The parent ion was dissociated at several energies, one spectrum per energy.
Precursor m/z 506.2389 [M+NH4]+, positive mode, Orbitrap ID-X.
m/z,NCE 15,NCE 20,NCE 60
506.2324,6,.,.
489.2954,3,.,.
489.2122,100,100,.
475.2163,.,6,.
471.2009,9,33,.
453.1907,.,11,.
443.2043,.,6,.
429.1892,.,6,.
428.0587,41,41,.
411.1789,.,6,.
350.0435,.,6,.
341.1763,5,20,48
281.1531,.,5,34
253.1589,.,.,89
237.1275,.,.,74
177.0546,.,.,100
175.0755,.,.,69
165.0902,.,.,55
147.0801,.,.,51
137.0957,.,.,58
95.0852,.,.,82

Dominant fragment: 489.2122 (C26H33O9+) at low energy, 177.0546 (C10H9O3+) at high energy.
MS2 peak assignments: 489.2122 C26H33O9+, 471.2009 C26H31O8+, 453.1907 C26H29O7+, 341.1763 C21H25O4+, 281.1531 C19H21O2+, 253.1589 C18H21O+, 237.1275 C17H17O+, 177.0546 C10H9O3+
Molecular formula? C26H32O9
How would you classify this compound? Steroid lactones
Enter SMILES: C=C1CC2(O)C3(C)CCC(=O)C(C)(C)C3=C(O)C(=O)C2(C)C2C(=O)OC(C)(C(=O)OC)C(=O)C12C
Compound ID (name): Terretonin
Which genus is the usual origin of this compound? Aspergillus
